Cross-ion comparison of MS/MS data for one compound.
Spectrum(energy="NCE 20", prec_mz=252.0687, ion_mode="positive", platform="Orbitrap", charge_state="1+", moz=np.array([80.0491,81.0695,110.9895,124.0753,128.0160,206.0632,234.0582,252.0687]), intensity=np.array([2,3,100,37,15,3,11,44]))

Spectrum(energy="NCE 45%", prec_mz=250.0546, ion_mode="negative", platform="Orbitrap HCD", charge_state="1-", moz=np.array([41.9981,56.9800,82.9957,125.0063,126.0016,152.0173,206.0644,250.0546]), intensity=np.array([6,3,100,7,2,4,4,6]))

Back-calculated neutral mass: 251.0614 from 252.0687 as [M+H]+; 251.0619 from 250.0546 as [M-H]-.
1. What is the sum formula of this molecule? C12H13NO3S
2. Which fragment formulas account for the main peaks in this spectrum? from the [M-H]- precursor, 206.0644 C11H12NOS-; 152.0173 C7H6NOS-; 82.9957 C4H3S-; 41.9981 CNO-
3. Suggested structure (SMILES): O=C(O)C1CC2CCC1N2C(=O)c1ccsc1
